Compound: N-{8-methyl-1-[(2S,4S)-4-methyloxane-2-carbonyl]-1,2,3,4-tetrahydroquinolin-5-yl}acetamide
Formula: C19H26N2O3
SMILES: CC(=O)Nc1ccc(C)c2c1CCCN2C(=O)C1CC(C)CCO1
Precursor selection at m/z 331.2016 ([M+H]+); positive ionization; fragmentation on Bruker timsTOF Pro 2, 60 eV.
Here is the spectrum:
m/z (Th)	intensity	ion
79.0548	20	C6H7+
81.0705	35	C6H9+
131.0732	13	C9H9N+
135.0921	100	C8H11N2+
136.0763	30	C8H10NO+
146.0932	29
148.1000	27	C9H12N2+
161.0717	18	C9H9N2O+
163.1232	35	C10H15N2+
177.1029	14	C10H13N2O+
201.1027	48	C12H13N2O+
Collision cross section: 176.3
